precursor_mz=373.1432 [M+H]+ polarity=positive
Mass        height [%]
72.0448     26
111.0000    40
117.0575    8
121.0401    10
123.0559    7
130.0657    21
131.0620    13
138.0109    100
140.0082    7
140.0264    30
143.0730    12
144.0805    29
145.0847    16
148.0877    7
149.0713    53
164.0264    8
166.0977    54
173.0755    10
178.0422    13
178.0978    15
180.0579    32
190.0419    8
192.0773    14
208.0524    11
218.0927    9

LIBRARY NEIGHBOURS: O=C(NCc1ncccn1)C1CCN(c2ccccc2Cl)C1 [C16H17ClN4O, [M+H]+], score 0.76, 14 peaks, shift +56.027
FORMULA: C19H21ClN4O2
PRECURSOR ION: C19H22ClN4O2+
RDBE: 11
SMILES: CN(C)C(=O)c1ccnc(NC(=O)C2CCN(c3ccccc3Cl)C2)c1
INSTRUMENT: Bruker timsTOF Pro 2
COLLISION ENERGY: 60 eV
CCS: 188.6
